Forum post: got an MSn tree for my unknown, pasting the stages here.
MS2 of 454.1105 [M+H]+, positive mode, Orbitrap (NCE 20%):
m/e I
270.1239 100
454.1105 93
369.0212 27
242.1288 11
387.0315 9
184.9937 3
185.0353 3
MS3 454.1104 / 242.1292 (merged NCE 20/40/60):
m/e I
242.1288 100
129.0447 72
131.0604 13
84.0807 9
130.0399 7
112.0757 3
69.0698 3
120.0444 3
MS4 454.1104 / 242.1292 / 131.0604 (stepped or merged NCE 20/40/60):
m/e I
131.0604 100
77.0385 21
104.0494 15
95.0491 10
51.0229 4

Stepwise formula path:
C22H21ClN5O2S+, minus C8H5ClN2OS gives C14H16N3O+, minus C6H9NO gives C8H7N2+
Q: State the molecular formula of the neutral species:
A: C22H20ClN5O2S
Q: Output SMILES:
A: O=C(Cn1nc(C(=O)N2CCCCC2)c2ccccc21)Nc1nc2ccc(Cl)cc2s1
Q: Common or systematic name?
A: N~1~-(6-CHLORO-1,3-BENZOTHIAZOL-2-YL)-2-[3-(PIPERIDINOCARBONYL)-1H-INDAZOL-1-YL]ACETAMIDE
